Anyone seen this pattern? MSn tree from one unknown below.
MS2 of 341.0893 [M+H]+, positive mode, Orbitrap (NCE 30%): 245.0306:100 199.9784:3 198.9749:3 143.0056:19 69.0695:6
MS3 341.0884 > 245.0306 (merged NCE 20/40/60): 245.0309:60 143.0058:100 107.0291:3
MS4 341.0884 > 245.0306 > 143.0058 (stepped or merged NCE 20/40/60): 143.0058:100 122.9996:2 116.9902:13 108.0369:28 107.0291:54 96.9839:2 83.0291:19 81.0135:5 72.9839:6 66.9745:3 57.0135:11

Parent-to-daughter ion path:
C16H19ClFN2OS+ -(C6H8O)-> C10H11ClFN2S+ -(C3H6N2S)-> C7H5ClF+
Candidate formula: C16H18ClFN2OS
Identify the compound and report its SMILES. O=C(C1CCCC1)N1CCN=C1SCc1c(F)cccc1Cl
